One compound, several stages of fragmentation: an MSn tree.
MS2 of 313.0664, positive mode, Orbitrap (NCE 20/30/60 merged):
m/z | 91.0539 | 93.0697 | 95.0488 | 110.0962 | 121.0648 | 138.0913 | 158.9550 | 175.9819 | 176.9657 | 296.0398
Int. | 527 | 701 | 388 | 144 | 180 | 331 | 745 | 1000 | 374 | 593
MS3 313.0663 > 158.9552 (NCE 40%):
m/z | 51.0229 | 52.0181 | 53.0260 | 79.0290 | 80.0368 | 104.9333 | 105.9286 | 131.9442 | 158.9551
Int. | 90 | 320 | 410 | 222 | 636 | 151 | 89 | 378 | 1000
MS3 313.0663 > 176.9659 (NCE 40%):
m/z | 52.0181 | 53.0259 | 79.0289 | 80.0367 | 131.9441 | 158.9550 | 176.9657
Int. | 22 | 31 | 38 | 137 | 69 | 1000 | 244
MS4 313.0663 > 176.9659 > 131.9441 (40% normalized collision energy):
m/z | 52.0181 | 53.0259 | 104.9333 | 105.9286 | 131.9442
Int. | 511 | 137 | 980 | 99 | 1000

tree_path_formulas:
C12H18BrN4O+ -(C8H14N2O)-> C4H4BrN2+
{"adduct": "[M+H]+", "formula": "C12H17BrN4O", "smiles": "NC1CC2CC(C(=O)NCc3[nH]ncc3Br)CC12"}
